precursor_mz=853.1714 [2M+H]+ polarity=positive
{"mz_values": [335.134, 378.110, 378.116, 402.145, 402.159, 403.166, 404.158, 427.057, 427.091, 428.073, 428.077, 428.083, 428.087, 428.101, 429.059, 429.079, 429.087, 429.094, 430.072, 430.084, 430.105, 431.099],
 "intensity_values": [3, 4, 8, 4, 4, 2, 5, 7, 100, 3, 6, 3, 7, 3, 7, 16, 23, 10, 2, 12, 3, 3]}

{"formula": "C19H20ClFN2O4S", "instrument": "Bruker timsTOF Pro 2", "collision_energy": "20 eV", "ccs": "271.4"}
